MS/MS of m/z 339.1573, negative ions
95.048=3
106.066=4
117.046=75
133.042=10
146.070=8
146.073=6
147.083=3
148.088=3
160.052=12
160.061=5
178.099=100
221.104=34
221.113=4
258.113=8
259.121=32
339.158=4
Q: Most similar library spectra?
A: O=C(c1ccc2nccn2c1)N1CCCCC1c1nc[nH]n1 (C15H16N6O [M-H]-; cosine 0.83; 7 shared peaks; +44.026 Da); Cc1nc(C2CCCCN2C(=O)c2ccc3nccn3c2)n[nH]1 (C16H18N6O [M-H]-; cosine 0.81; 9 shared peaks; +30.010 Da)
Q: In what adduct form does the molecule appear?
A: [M-H]-
Q: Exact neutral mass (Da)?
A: 340.1648
Q: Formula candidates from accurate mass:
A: C17H20N6O2 (-0.6 ppm), C12H23F3N6S (-3.3 ppm), C11H25ClN6O4 (+5.9 ppm); 45 CHNOPSFCl formulas within 10 ppm
Q: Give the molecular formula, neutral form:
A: C17H20N6O2
Q: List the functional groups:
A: amide; methoxy; pyridine; piperidine; imidazole
Q: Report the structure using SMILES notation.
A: COCc1n[nH]c(C2CCCCN2C(=O)c2ccc3cncn3c2)n1
Q: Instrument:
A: Bruker timsTOF Pro 2
Q: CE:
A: 40 eV
Q: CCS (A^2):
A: 182.8
